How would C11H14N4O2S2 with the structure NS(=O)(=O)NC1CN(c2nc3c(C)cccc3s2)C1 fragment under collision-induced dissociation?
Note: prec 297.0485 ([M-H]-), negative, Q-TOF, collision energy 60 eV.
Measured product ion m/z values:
63.962 13
77.966 100
78.974 37
79.981 25
121.007 2
121.012 2
123.029 6
136.025 3
147.044 2
148.023 62
161.020 3
161.029 3
162.026 29
163.034 6
187.032 4
